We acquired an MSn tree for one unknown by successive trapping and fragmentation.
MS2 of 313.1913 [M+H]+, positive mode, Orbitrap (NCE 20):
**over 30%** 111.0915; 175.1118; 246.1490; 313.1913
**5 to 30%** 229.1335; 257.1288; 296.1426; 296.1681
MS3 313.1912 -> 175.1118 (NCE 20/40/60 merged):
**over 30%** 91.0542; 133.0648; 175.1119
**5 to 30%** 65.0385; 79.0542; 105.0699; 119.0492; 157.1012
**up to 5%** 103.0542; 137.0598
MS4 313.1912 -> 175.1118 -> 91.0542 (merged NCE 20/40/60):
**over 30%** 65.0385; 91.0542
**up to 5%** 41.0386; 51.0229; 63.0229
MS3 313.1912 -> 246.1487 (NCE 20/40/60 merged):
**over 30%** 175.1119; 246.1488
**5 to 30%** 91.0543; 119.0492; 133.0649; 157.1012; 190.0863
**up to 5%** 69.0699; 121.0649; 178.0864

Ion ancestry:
C19H25N2O2+ -(C7H10N2O)-> C12H15O+ -(C5H8O)-> C7H7+
C19H25N2O2+ -(C4H5N)-> C15H20NO2+
Formula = C19H24N2O2
Smiles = C(CNC(=O)Cc1ccc2c(c1)CCC(C)(C)O2)n1cccc1
